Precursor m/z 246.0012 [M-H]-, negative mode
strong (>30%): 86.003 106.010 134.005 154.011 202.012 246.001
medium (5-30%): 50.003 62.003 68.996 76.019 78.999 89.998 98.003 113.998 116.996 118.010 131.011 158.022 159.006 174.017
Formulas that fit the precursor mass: C5H11FNO5PS (+2.1 ppm), C9H8Cl2FN3 (+2.2 ppm), C9H4F3NO4 (-3.1 ppm), C8H2FN7S (+3.4 ppm); 14 CHNOPSFCl formulas within 5 ppm
What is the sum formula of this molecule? C9H4F3NO4
Fragment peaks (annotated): 202.012 C8H3F3NO2-, 174.017 C7H3F3NO-, 158.022 C7H3F3N-, 154.011 C7H2F2NO-, 86.003 C6N-, 68.996 CF3-
How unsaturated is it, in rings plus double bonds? 7
Anyone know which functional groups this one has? carboxylic acid; pyridine; furan; trifluoromethyl
Suggested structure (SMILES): O=C(O)c1cc2c(C(F)(F)F)cc(=O)[nH]c2o1
Which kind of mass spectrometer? Orbitrap ID-X, MSn scans merged into one pseudo-MS2
CE: merged NCE 20/30/40/45/60
